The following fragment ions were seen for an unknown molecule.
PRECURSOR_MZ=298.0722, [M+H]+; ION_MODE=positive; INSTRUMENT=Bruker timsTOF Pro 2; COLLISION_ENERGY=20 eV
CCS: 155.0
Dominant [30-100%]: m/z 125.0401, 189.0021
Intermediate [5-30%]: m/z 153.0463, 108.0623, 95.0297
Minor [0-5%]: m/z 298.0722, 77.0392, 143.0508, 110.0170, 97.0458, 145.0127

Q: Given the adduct [M+H]+, what is the neutral mass? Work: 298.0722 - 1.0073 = 297.0649 Da.
Formula: C11H14F3NO3S, +0.9 ppm, RDBE 4 (one of 47 candidates at 10 ppm).
Working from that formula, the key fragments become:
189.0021 C7H6FO3S+, loss of C4H9F2N
125.0401 C7H6FO+, loss of C4H9F2NO2S
108.0623 C4H8F2N+, loss of C7H7FO3S
95.0297 C6H4F+, loss of C5H11F2NO3S
Portions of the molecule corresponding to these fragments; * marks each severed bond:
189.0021 *S(=O)(=O)c1ccc(F)c(OC)c1
125.0401 *c1ccc(F)c(OC)c1
108.0623 *N(CC)CC(F)F
95.0297 *c1ccc(F)c(*)c1
Compound: CCN(CC(F)F)S(=O)(=O)c1ccc(F)c(OC)c1; Formula: C11H14F3NO3S
